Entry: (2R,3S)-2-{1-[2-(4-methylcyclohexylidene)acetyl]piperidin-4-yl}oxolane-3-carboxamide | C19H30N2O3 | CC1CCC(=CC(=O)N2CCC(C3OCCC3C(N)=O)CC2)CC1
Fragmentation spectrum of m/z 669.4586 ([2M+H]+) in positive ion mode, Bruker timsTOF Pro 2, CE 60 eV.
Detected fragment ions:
199.145 (100, C10H19N2O2+), 182.118 (17, C10H16NO2+), 137.097 (49, C9H13O+), 109.101 (17, C8H13+)
Collision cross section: 269.9
